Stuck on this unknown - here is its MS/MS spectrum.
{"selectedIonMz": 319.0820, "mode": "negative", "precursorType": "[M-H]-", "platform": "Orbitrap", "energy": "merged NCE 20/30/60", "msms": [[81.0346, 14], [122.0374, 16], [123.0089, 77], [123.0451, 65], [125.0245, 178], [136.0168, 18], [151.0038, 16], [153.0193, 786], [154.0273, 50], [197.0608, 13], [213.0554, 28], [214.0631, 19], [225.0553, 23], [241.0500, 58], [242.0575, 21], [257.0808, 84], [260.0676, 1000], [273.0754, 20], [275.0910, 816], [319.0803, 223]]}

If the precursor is [M-H]-, then M = 319.0820 + 1.0073 = 320.0893 Da.
Candidates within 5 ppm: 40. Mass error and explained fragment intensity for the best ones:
C16H16O7 -1.0 ppm, 100%
C11H17ClN4O5 +1.7 ppm, 100%
C10H17N4O6P +2.2 ppm, 100%
Equal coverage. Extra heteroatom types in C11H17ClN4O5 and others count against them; C16H16O7 stands (-1.0 ppm, RDBE 9).
Explained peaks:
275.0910 C15H15O5-, loss of carbon dioxide (CO2)
260.0676 C14H12O5-, loss of C2H3O2
257.0808 C15H13O4-, loss of CH2O3
153.0193 C7H5O4-, loss of C9H10O3
125.0245 C6H5O3-, loss of C10H10O4
Bond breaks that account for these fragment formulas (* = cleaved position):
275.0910 *c1c(O)cc(C)cc1Oc1c(O)cc(OC)cc1CO
Our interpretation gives barceloneic acid A (C16H16O7): COc1cc(O)c(Oc2cc(C)cc(O)c2C(=O)O)c(CO)c1
